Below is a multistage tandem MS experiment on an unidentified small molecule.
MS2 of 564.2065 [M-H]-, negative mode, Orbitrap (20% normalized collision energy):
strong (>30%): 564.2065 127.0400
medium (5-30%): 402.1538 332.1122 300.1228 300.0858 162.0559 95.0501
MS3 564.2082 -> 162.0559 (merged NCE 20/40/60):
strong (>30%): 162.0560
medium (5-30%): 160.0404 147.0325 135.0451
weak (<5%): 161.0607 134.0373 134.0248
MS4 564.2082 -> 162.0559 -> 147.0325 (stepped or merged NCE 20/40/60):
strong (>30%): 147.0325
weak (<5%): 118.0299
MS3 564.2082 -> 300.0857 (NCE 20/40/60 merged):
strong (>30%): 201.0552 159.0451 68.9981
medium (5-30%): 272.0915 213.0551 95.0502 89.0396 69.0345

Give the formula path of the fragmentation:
C27H34NO12- -(C18H26O10)-> C9H8NO2- -(CH3)-> C8H5NO2-
C27H34NO12- -(C14H18NO4)-> C13H16O8-
Q: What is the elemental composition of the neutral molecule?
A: C27H35NO12
Q: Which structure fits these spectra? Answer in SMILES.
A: O(C1OC(CO)C(O)C(O)C1O)C1OC=C(C(=O)OC)C(CC2c3cc(O)c(O)cc3CCN2C(C)=O)C1C=C
Q: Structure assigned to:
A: Ipecoside
Q: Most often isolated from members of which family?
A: Rubiaceae
